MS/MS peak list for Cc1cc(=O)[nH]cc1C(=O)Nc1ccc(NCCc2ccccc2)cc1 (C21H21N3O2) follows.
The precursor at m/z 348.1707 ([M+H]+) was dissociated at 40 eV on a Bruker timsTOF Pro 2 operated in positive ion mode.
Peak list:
**over 30%** 105.0706
**5 to 30%** 77.0392,79.0549,103.0549,108.0689,136.0402,256.1082
**up to 5%** 121.0769
CCS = 197.9
